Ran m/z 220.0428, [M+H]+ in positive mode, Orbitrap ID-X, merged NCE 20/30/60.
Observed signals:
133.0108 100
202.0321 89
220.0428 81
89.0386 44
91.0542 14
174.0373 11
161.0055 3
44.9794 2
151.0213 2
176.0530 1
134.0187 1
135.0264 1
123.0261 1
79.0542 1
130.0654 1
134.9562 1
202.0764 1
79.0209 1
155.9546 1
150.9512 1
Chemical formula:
C11H9NO2S
Structure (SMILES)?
Cc1nc(-c2ccccc2)c(C(=O)O)s1
Compound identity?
2-methyl-4-phenyl-1,3-thiazole-5-carboxylic Acid
